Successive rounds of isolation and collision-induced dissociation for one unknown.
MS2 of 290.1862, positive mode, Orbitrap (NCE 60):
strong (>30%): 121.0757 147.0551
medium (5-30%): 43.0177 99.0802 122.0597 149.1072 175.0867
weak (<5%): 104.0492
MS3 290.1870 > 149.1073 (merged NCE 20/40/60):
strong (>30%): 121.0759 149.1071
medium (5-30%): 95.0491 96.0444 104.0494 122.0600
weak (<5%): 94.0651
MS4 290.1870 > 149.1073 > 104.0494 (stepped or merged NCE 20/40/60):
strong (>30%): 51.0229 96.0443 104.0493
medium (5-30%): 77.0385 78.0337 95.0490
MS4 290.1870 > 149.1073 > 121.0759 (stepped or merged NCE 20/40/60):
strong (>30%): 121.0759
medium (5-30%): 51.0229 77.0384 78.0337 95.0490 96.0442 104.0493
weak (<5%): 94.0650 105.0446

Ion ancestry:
C16H24N3O2+ -(C7H11NO2)-> C9H13N2+ -(C2H7N)-> C7H6N+
C16H24N3O2+ -(C7H11NO2)-> C9H13N2+ -(C2H4)-> C7H9N2+
ADDUCT: [M+H]+
FORMULA: C16H23N3O2
NAME: 1-(5-cyclobutylpyridin-2-yl)-3-(2,3-dimethyloxolan-3-yl)urea
SMILES: CC1OCCC1(C)NC(=O)Nc1ccc(C2CCC2)cn1
